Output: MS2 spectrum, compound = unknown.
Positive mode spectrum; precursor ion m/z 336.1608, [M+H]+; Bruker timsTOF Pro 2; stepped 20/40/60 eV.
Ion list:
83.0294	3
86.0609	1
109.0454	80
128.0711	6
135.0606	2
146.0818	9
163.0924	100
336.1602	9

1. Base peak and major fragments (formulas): 163.0924 C11H12F+, 146.0818 C6H12NO3+, 128.0711 C6H10NO2+, 109.0454 C7H6F+
2. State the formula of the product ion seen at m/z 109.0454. C7H6F+
3. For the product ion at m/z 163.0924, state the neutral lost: C7H11NO4
4. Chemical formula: C18H22FNO4
5. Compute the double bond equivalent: 8
6. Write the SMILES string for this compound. O=C(O)CC1CN(C(=O)C2(c3cccc(F)c3)CCCC2)CCO1
